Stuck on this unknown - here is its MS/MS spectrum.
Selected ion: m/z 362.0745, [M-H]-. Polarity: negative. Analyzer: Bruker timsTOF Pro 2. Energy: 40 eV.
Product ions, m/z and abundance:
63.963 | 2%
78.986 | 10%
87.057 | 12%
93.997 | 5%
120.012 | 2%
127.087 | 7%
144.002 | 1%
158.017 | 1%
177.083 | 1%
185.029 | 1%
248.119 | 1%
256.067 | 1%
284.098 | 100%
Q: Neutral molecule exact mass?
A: 363.0820
Q: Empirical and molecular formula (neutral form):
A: C14H19ClFN3O3S
Q: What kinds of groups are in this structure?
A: amide; aniline nitrogen; sulfonamide; benzene ring; pyrrolidine; aryl fluoride; aryl chloride
Q: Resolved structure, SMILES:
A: CC(NS(C)(=O)=O)C(=O)NC1CCN(c2ccc(F)c(Cl)c2)C1
